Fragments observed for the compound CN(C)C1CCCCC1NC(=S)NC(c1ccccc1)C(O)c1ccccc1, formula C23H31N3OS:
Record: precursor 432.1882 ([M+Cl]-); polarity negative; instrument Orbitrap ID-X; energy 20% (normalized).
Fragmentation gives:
#peak_mz;Relative intensity
290.170;1000
378.201;58
386.146;34
396.212;170
432.190;104
